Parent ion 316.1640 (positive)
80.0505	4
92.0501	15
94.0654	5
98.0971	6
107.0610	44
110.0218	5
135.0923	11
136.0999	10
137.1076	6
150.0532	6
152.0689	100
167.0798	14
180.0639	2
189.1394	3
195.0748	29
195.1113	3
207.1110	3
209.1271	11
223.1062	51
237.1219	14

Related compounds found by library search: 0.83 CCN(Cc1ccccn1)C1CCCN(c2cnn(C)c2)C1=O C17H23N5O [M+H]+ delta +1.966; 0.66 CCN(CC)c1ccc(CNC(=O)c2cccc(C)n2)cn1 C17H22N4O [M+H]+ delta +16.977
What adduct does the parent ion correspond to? [M+H]+
Which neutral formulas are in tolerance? C10H18FN9O2 (-0.1 ppm), C17H24ClF2N (+0.6 ppm), C15H20F3N3O (+2.8 ppm), C13H17N9O (+3.5 ppm), C12H27ClFN3OS (+6.3 ppm); 31 CHNOPSFCl formulas within 10 ppm
Molecular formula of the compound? C15H20F3N3O
State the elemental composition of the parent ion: C15H21F3N3O+
Which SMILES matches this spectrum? CCN(Cc1ccccn1)C1CCCN(CC(F)(F)F)C1=O
Instrument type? Bruker timsTOF Pro 2
Energy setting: 40 eV
Collision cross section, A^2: 164.8
